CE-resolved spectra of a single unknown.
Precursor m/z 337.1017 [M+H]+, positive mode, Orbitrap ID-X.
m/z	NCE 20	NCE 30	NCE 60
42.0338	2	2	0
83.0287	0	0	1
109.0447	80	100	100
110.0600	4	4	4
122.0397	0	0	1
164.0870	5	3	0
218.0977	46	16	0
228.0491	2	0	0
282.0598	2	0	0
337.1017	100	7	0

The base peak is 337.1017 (C16H18FN2O3S+) when the collision energy is low and 109.0447 (C7H6F+) when it is high.
Q: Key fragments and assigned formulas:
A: 109.0447 C7H6F+
Q: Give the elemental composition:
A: C16H17FN2O3S
Q: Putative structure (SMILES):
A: Cc1cc(OC2CN(S(=O)(=O)Cc3ccc(F)cc3)C2)ccn1
